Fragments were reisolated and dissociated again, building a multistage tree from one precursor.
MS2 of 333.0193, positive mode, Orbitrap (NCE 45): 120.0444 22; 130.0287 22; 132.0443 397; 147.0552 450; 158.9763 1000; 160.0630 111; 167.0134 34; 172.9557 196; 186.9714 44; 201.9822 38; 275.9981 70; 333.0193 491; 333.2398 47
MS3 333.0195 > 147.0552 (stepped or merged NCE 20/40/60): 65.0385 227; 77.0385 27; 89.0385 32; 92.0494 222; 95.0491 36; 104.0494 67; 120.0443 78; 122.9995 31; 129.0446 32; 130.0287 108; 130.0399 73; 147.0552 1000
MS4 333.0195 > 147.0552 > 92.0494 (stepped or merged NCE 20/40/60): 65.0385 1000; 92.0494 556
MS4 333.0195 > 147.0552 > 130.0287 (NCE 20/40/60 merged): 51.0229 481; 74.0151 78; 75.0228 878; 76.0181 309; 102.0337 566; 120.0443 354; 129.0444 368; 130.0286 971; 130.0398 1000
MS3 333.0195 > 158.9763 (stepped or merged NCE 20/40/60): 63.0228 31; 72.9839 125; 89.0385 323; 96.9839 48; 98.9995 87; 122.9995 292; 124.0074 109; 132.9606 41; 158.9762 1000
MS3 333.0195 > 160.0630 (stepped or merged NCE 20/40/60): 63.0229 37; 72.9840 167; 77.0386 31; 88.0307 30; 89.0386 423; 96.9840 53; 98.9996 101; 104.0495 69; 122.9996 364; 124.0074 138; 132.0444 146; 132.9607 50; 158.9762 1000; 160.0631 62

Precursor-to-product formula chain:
C16H11Cl2N2O2+ -(C8H4Cl2O)-> C8H7N2O+ -(C2HNO)-> C6H6N+
C16H11Cl2N2O2+ -(C8H4Cl2O)-> C8H7N2O+ -(H3N)-> C8H4NO+
C16H11Cl2N2O2+ -(C9H6N2O2)-> C7H5Cl2+
C16H11Cl2N2O2+ -(C7H3Cl2O)-> C9H8N2O+
Q: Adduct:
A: [M+H]+
Q: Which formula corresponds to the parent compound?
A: C16H10Cl2N2O2
Q: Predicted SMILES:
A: O=C(Cn1cnc2ccccc2c1=O)c1ccc(Cl)c(Cl)c1
